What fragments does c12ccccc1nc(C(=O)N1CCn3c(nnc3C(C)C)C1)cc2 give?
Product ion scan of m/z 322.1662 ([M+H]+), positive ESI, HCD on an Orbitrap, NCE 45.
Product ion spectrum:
- +++, >30%: 146.060
- ++, 5-30%: 128.049; 174.055
- +, <5%: 166.121; 183.092; 199.087; 294.172; 322.167
